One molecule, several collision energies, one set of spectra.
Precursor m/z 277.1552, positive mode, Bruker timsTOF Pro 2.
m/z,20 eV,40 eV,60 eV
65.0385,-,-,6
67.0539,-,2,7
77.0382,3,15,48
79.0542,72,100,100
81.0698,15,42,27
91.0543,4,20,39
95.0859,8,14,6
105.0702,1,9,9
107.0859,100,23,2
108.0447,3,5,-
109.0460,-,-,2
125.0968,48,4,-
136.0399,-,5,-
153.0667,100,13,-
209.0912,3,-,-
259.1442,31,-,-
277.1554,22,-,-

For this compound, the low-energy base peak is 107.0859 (C8H11+) and the high-energy base peak is 79.0542 (C6H7+).
ADDUCT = [M+H]+
FRAGMENTS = 259.1442 C15H19N2O2+, 153.0667 C7H9N2O2+, 125.0968 C8H13O+, 107.0859 C8H11+, 95.0859 C7H11+, 91.0543 C7H7+, 81.0698 C6H9+, 79.0542 C6H7+
FORMULA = C15H20N2O3
NAME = 3-cyclopropyl-N-{1-oxaspiro[4.4]nonan-4-yl}-1,2-oxazole-5-carboxamide
SMILES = O=C(NC1CCOC12CCCC2)c1cc(C2CC2)no1
